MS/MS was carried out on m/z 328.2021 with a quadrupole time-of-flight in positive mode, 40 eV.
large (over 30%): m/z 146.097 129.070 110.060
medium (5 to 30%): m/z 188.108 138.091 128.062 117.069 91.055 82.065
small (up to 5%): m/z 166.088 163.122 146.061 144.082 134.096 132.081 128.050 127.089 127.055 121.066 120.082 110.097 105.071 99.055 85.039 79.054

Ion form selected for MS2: [M+H]+. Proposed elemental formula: C19H25N3O2. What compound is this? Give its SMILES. CCc1noc(CC)c1CC(=O)N1CC(N)C(c2ccccc2)C1.
